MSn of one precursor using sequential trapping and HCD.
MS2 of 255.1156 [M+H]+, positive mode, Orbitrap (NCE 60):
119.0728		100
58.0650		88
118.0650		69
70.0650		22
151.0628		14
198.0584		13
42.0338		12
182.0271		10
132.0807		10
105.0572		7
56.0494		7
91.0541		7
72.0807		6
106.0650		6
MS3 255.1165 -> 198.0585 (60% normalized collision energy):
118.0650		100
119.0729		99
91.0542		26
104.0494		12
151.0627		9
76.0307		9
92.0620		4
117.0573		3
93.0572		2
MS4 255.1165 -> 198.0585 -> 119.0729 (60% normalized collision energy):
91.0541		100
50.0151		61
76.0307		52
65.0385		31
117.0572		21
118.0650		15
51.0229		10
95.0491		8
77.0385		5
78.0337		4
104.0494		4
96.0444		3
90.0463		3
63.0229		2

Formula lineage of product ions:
C12H19N2O2S+ -(C3H7N)-> C9H12NO2S+ -(CH3O2S)-> C8H9N+
Formula: C12H18N2O2S
Smiles: CN1CCN(c2ccc(S(C)(=O)=O)cc2)CC1
